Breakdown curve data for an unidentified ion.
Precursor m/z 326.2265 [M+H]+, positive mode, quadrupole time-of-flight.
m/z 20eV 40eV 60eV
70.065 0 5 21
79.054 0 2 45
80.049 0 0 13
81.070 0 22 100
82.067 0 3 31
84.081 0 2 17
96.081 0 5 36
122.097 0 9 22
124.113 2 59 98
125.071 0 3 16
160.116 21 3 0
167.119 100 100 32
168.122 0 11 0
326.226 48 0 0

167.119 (C9H15N2O+) rules the low-energy spectrum, and 81.070 (C6H9+) rules the high-energy one.
Q: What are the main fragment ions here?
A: 167.119 C9H15N2O+; 160.116 C8H18NS+; 125.071 C6H9N2O+; 124.113 C8H14N+; 122.097 C8H12N+; 96.081 C6H10N+; 84.081 C5H10N+; 82.067 C5H8N+
Q: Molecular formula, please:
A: C17H31N3OS
Q: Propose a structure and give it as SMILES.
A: CCSC1CCCCC1NC(=O)NC1CCN(C2CC2)CC1
